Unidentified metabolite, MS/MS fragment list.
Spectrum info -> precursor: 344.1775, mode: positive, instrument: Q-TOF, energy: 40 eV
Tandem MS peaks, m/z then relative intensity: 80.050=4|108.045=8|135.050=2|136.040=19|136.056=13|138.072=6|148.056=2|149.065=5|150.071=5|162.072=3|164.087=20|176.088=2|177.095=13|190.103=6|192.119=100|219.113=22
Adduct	[M+H]+
Precursor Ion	C19H23FN3O2+
Formula	C19H22FN3O2
Smiles	c1(N2CCCC(NC(=O)c3ccn(C)c(=O)c3)C2)ccc(F)cc1C
